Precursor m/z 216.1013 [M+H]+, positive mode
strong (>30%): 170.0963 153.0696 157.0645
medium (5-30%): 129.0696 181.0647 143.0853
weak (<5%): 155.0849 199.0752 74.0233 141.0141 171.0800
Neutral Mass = 215.0946
Formula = C13H13NO2
Fragments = 170.0963 C12H12N+; 153.0696 C12H9+; 129.0696 C10H9+
Neutral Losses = CH2O2 (formic acid (or H2O + CO)) to 170.0963
Rdbe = 8
Class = Benzenoids / Naphthalenes
Groups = carboxylic acid; primary amine; benzene ring
Name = 3-(2-Naphthyl)-L-alanine
Smiles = NC(Cc1ccc2ccccc2c1)C(=O)O
Instrument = Orbitrap ID-X
Collision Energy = NCE 30
